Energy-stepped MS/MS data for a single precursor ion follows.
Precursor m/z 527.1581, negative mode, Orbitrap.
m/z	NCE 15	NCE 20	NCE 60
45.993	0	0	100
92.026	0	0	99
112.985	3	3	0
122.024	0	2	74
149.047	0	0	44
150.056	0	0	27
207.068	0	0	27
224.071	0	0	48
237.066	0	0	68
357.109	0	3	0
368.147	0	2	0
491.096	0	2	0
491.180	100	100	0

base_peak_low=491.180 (C27H27N2O7-); base_peak_high=45.993 (NO2-)
- Precursor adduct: [M+Cl]-
- What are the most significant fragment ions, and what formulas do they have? 491.180 C27H27N2O7-; 237.066 C14H9N2O2-; 224.071 C14H10NO2-; 150.056 C8H8NO2-; 122.024 C6H4NO2-; 45.993 NO2-
- Candidate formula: C27H28N2O7
- Elucidated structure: COCCOC(=O)C1=C(C)NC(C)=C(C(=O)OCC=Cc2ccccc2)C1c1cccc([N+](=O)[O-])c1
- Compound: cilnidipine
